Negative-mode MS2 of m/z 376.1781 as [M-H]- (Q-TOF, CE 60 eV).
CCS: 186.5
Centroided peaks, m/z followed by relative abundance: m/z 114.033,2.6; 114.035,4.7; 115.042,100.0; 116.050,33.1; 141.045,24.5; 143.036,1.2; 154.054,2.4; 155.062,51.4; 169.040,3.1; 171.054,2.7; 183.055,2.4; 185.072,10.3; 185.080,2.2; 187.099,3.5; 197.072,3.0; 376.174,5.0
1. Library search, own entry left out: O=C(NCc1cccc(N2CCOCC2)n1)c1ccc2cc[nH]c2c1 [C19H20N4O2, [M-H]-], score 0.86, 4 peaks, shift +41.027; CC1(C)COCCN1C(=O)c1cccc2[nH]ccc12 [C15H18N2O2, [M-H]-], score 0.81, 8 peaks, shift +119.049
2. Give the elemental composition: C21H23N5O2
3. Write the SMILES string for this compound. c1cnc(N2CCCC2)nc1C1CN(C(=O)c2ccc3[nH]ccc3c2)CCO1
